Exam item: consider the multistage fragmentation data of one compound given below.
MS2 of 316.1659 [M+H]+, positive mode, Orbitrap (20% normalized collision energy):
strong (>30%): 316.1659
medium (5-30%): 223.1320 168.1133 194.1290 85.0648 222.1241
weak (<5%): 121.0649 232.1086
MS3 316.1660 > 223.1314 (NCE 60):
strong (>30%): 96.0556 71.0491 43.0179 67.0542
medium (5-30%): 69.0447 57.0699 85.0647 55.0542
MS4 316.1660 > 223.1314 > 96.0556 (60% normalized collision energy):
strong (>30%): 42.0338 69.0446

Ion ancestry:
C17H22N3O3+ -(C6H5O)-> C11H17N3O2+ -(C7H11O2)-> C4H6N3+
1. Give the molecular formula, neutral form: C17H21N3O3
2. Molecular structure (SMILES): C(C)(Oc1ccccc1)C(=O)Nc1cnn(CC2CCCO2)c1
